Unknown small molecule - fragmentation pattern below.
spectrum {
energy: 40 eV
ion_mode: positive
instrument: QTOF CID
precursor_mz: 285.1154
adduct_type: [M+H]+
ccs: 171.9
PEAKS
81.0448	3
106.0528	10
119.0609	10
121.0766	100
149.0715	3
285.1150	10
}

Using [M+H]+, the arithmetic 285.1154 - 1.0073 gives 284.1081 Da for M.
Taking C15H13FN4O from the 31 candidates at 10 ppm (+2.8 ppm error, RDBE 11).
The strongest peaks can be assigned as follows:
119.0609 C7H7N2+, loss of C8H7FN2O
106.0528 C6H6N2+, loss of C9H8FN2O
81.0448 C4H5N2+, loss of C11H9FN2O
These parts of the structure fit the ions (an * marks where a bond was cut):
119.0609 *C1CCn2ccnc2C1
106.0528 *CCn1ccnc1C*
These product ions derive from N#Cc1cc(NC(=O)C2CCn3ccnc3C2)ccc1F, molecular formula C15H13FN4O.
